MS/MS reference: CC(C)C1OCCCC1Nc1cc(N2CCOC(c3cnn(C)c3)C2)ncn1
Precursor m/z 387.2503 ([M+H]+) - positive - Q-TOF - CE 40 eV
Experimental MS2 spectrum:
#M/Z abundance
71.049 15
85.065 4
109.102 5
110.072 4
127.112 21
137.083 29
179.093 8
216.113 5
243.135 3
261.146 100
263.188 3
387.251 86
